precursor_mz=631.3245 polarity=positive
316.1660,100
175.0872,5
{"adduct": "[2M+H]+", "formula": "C17H21N3O3", "smiles": "Cc1cnc(-c2cccc(NC(=O)C3(CN)CCCOC3)c2)o1", "instrument": "Bruker timsTOF Pro 2", "collision_energy": "20 eV", "ccs": "257.1"}
